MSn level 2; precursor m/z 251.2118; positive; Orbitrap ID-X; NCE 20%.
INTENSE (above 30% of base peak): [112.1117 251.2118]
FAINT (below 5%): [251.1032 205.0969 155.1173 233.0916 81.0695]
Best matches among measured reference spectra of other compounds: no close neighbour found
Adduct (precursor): [M+H-H2O]+
Monoisotopic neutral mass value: 268.2151
Possible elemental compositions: C15H28N2O2 (0.0 ppm)
So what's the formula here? C15H28N2O2
Deduced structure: CN(CC1(O)CCCC1)C(=O)NC1CCCCCC1
